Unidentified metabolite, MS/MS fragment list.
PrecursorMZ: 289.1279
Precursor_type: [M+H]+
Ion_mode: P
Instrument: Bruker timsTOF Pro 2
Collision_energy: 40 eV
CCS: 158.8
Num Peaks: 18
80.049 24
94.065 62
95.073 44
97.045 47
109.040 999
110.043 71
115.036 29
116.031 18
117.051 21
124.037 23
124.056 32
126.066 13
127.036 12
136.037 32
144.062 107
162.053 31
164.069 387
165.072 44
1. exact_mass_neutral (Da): 288.1198
2. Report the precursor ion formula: C12H16F3N4O+
3. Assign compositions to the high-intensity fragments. 164.069 C7H9F3N+, 144.062 C7H8F2N+, 109.040 C5H5N2O+
4. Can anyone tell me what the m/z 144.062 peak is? C7H8F2N+
5. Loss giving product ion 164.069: C5H7N3O
6. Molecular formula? C12H15F3N4O
7. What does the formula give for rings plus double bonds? 6
8. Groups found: amide, secondary amine, piperidine, pyrrolidine, pyrazole, trifluoromethyl
9. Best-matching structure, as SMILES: Cn1ccc(C(=O)NCC23CNCC2(C(F)(F)F)C3)n1
